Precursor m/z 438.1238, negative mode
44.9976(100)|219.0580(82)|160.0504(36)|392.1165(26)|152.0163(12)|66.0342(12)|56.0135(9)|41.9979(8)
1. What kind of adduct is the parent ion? [M+HCOO]-
2. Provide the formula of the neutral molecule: C20H19N5O2S
3. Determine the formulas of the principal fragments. 56.0135 C2H2NO-; 41.9979 CNO-
4. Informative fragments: 41.9979 = cyanate
5. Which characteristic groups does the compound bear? amide; pyridine; thiophene
6. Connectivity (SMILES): C(Cc1nc(-c2ccccn2)no1)NC(=O)CC(c1ccsc1)n1cccc1
7. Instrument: Orbitrap ID-X
8. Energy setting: stepped or merged NCE 15/20/60
